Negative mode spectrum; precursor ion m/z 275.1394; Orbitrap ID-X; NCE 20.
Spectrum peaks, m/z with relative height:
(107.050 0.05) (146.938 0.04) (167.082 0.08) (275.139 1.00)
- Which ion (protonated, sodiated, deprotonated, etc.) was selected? [M-H]-
- Neutral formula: C15H20N2O3
- Which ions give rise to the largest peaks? 167.082 C8H11N2O2-; 107.050 C7H7O-
- Report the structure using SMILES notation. CNC(=O)C1CCCCN1C(=O)c1ccc(C)c(O)c1
